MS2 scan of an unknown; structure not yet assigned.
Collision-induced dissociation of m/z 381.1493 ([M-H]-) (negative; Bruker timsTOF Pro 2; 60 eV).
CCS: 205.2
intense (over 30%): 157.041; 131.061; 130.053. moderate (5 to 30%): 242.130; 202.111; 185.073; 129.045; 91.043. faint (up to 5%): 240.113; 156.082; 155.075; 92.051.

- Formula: C19H22N6OS
- Structure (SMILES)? Cc1nc(CN2CCC(C(=O)Nc3cccc(-n4ccnn4)c3)CC2)cs1
